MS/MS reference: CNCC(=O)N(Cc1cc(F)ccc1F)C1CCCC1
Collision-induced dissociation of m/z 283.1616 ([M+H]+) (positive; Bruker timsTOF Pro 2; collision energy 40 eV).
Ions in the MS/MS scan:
mz_values <- c(127.0358, 144.0622, 212.1249)
intensity_values <- c(100, 6, 3)
